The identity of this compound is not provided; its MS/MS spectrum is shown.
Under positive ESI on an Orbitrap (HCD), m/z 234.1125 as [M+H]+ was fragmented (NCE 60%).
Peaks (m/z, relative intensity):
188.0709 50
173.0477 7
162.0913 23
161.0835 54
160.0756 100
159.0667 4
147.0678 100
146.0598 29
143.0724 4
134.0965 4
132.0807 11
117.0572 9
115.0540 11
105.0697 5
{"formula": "C13H15NO3", "smiles": "C(=O)(OCC)c1c(C)n(C)c2ccc(O)cc12", "name": "Mecarbinate"}
